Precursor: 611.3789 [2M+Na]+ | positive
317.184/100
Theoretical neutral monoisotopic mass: 294.1943
State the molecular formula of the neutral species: C16H26N2O3
Identify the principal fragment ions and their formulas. 317.184 C16H26N2NaO3+
Instrument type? Bruker timsTOF Pro 2
Which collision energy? 20 eV
CCS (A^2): 253.1
